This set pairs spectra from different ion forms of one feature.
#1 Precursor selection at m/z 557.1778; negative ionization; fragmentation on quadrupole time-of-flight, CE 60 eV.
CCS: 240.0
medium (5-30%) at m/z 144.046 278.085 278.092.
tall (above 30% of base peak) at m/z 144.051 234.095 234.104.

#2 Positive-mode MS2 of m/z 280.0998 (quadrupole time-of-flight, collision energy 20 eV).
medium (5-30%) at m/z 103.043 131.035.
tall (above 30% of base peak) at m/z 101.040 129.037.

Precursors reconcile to 279.0925 from 557.1778 as [2M-H]-; 279.0925 from 280.0998 as [M+H]+.
{"formula": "C14H17NO3S", "fragments": "from the [2M-H]- precursor, 278.085 C14H16NO3S-, 234.095 C13H16NOS-, 144.051 C6H10NOS-, 144.046 C9H6NO-", "smiles": "O=C(O)c1ccc(CNC(=O)C2CCSCC2)cc1"}
